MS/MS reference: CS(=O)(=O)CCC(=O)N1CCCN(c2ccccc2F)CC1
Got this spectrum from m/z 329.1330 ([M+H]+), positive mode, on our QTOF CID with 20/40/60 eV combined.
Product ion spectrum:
(73.0288, 0.03); (84.0448, 0.03) C4H6NO+; (110.0604, 0.04) C6H8NO+; (112.0760, 0.21) C6H10NO+; (124.0562, 0.12) C7H7FN+; (135.0483, 0.02); (138.0717, 0.11) C8H9FN+; (138.0914, 0.07) C8H12NO+; (150.0717, 0.10) C9H9FN+; (152.0874, 0.07) C9H11FN+; (167.0982, 0.03) C9H12FN2+; (192.0700, 0.14) C7H14NO3S+; (195.1293, 0.13) C11H16FN2+; (206.0979, 0.08) C12H13FNO+; (249.1401, 0.11) C14H18FN2O+; (329.1335, 1.00) C15H22FN2O3S+
